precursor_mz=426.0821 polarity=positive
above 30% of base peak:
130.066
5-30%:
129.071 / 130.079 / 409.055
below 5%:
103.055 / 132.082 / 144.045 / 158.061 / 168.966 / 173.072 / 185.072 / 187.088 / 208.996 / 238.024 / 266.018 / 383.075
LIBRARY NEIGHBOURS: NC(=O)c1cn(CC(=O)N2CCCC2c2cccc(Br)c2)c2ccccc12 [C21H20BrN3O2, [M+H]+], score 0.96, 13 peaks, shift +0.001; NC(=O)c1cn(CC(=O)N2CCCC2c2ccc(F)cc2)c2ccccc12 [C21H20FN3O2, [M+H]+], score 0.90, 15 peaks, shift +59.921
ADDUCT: [M+H]+
NEUTRAL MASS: 425.0739
FORMULA: C21H20BrN3O2
FRAGMENTS: 409.055 C21H18BrN2O2+; 130.079 C10H10+; 130.066 C9H8N+
NAME: 1-{2-[2-(2-bromophenyl)pyrrolidin-1-yl]-2-oxoethyl}-1H-indole-3-carboxamide
SMILES: c12ccccc1c(C(N)=O)cn2CC(=O)N1CCCC1c1ccccc1Br
INSTRUMENT: Bruker timsTOF Pro 2
COLLISION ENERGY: 40 eV
CCS: 192.0
